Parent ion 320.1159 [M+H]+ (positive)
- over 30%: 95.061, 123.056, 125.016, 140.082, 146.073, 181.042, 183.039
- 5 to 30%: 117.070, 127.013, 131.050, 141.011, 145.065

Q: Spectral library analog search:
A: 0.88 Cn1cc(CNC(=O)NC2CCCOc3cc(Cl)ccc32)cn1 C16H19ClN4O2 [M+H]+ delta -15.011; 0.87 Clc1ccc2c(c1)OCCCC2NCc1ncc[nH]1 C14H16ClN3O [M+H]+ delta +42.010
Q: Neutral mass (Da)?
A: 319.1088
Q: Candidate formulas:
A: C16H18ClN3O2 (-0.4 ppm), C10H19F2NO8 (+2.4 ppm), C16H17NO6 (+9.5 ppm); 54 CHNOPSFCl formulas within 10 ppm
Q: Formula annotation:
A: C16H18ClN3O2
Q: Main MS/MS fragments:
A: 181.042 C10H10ClO+; 140.082 C6H10N3O+; 95.061 C5H7N2+
Q: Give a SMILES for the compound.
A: Cc1cc(CC(=O)NC2CCCOc3cc(Cl)ccc32)n[nH]1
Q: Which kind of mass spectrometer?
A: Bruker timsTOF Pro 2
Q: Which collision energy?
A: 20/40/60 eV combined
Q: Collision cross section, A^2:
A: 181.3
